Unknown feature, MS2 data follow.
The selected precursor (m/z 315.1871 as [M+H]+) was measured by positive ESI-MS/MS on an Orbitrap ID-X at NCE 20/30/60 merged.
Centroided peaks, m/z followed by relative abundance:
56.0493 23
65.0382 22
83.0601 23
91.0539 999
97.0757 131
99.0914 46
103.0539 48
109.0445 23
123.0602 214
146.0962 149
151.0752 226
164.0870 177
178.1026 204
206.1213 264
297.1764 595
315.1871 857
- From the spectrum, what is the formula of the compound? C19H23FN2O
- Report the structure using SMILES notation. c1cccc(CN2CCN(CC(O)c3ccc(F)cc3)CC2)c1
